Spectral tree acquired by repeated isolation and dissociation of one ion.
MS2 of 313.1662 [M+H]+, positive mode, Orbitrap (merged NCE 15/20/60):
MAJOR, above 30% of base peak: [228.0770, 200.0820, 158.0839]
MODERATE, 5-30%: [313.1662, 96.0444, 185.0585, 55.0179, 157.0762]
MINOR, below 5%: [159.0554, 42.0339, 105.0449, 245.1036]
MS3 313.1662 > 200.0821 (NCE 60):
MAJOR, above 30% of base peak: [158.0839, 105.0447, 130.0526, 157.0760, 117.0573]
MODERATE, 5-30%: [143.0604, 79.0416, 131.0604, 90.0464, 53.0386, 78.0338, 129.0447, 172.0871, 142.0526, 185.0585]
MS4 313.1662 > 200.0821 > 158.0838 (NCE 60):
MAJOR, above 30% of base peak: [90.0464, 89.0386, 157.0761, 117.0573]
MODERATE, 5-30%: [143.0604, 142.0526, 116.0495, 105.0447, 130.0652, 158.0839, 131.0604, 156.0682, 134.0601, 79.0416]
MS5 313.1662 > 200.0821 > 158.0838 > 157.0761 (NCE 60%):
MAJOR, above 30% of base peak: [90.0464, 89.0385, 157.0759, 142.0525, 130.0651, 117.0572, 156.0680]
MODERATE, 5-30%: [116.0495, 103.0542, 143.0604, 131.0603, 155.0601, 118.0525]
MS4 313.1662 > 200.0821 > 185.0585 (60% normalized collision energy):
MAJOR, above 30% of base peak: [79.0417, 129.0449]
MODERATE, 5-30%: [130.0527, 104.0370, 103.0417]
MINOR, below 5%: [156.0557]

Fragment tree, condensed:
C17H21N4O2+ -(C6H11NO)-> C11H10N3O+ -(CNO)-> C10H10N2+ -(H)-> C10H9N2+
C17H21N4O2+ -(C6H11NO)-> C11H10N3O+ -(CH3)-> C10H7N3O+
Formula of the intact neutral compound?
C17H20N4O2
Resolved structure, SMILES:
Cc1nc(-c2cccnc2)[nH]c(=O)c1CC(=O)NC(C)C1CC1
